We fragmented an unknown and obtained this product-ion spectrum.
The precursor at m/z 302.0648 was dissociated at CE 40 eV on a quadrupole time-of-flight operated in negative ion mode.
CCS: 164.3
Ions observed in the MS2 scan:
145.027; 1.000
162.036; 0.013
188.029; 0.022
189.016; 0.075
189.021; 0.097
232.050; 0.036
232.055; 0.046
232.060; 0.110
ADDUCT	[M-H]-
NEUTRAL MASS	303.0718
PRECURSOR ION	C13H11F3NO4-
FORMULA	C13H12F3NO4
GROUPS	carboxylic acid, amide, benzene ring, morpholine, trifluoromethyl
SMILES	O=C(c1cccc(C(F)(F)F)c1)N1CCOC(C(=O)O)C1
NAME	4-[3-(trifluoromethyl)benzoyl]morpholine-2-carboxylic acid
